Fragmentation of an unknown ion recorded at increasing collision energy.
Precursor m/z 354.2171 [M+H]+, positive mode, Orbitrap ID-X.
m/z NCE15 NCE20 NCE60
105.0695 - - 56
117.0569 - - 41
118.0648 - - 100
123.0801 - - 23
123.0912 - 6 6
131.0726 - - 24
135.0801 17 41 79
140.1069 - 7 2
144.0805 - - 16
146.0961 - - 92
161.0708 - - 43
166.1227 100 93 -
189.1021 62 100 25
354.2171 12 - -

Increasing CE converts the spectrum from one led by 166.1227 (C10H16NO+) to one led by 118.0648 (C8H8N+).
Question: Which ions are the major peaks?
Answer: 189.1021 C11H13N2O+; 166.1227 C10H16NO+; 161.0708 C9H9N2O+; 146.0961 C10H12N+; 144.0805 C10H10N+; 135.0801 C9H11O+; 131.0726 C9H9N+; 123.0801 C8H11O+
Question: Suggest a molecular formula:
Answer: C21H27N3O2
Question: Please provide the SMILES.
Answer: COc1ccc(C)cc1CN(C)C(=O)NCC1(c2ccccn2)CCC1
